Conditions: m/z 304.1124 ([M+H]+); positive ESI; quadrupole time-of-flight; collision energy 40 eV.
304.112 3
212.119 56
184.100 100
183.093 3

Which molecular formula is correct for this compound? C15H17N3O2S
Write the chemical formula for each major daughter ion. 212.119 C13H14N3+, 184.100 C12H12N2+, 183.093 C12H11N2+
What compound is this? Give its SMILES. Nc1cncc(-c2cccc(CN3CCCS3(=O)=O)c2)c1
